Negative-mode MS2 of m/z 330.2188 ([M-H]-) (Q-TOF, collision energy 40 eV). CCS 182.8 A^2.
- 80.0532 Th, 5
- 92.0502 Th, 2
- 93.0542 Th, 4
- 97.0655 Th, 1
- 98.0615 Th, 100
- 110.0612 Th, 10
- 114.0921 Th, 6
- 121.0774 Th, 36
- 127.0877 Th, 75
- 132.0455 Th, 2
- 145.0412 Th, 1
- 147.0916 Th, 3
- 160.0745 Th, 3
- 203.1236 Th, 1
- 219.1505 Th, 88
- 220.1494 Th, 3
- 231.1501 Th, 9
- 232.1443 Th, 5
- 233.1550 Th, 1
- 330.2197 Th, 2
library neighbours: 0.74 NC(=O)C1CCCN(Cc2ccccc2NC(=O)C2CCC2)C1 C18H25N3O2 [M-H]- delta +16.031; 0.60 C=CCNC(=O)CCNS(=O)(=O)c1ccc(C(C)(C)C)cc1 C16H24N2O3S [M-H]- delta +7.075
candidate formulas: C19H29N3O2 (+0.3 ppm), C17H34NO3P (-4.7 ppm), C18H34ClNO2 (-5.2 ppm), C17H28F3N3 (+7.7 ppm), C15H25N9 (+8.4 ppm); 12 CHNOPSFCl formulas within 10 ppm
formula: C19H29N3O2
groups: amide, tertiary amine, benzene ring, piperidine
smiles: CC(C)CCC(=O)Nc1ccccc1CN1CCCC(C(N)=O)C1
